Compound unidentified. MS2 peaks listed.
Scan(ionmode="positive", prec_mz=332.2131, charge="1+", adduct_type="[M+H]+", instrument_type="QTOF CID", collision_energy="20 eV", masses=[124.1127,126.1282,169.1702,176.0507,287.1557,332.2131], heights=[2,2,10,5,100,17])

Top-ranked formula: C19H26FN3O
SMILES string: CN(C)CCC1CCN(Cc2ncc(-c3cccc(F)c3)o2)CC1
